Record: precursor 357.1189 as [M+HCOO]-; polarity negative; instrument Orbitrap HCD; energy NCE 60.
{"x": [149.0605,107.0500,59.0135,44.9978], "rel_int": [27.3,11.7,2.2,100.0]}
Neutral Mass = 312.1209
Candidate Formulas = C13H22F2O4S (0.0 ppm), C15H20O7 (-0.7 ppm), C10H21ClN4O5 (+2.1 ppm), C16H24O2S2 (-3.4 ppm), C12H12N10O (+3.7 ppm); 23 CHNOPSFCl formulas within 5 ppm
Formula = C15H20O7
Class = Organooxygen compounds / Carbohydrates and carbohydrate conjugates
Name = Juniperoside III
Smiles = CC(=O)c1c(C)cccc1OC1OC(CO)C(O)C(O)C1O
